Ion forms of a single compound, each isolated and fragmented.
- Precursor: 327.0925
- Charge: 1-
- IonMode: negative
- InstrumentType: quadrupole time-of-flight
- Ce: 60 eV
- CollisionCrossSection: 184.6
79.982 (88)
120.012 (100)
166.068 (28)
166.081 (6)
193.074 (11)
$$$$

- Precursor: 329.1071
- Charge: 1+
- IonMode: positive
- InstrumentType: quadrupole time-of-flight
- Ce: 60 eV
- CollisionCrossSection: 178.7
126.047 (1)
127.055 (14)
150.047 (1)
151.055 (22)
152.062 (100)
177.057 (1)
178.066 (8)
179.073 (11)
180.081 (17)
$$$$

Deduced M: 328.0998 from 327.0925 as [M-H]-, 328.0998 from 329.1071 as [M+H]+.
MolecularFormula: C16H16N4O2S. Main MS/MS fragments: from the [M-H]- precursor, 120.012 C3H6NO2S-; 79.982 H2NO2S-. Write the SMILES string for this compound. S(=O)(=O)(NCc1cn(-c2cccc3ccccc23)nn1)C1CC1.
